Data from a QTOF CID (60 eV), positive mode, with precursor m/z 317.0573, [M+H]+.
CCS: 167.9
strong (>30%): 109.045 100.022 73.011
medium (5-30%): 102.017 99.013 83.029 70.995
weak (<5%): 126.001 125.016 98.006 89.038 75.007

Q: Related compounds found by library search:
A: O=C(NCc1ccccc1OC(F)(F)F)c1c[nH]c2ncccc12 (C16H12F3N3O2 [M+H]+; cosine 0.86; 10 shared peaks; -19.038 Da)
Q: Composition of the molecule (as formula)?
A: C13H11F3N2O2S
Q: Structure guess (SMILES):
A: Cc1ncsc1C(=O)NCc1ccccc1OC(F)(F)F
